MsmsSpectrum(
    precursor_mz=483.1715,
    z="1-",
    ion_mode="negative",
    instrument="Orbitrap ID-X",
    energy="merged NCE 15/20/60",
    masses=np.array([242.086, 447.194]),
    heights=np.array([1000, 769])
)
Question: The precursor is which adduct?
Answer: [M+Cl]-
Question: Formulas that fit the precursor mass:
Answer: C24H25FN6O2 (-0.5 ppm), C15H36N4O7S2 (-1.0 ppm), C18H31Cl2FN8 (-2.6 ppm); 90 CHNOPSFCl formulas within 5 ppm
Question: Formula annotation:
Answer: C24H25FN6O2
Question: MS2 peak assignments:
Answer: 447.194 C24H24FN6O2-
Question: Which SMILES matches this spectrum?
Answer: c1(NCc2ccc(F)cc2)ncnc2c1cnn2CCNC(=O)c1ccc(OC(C)C)cc1
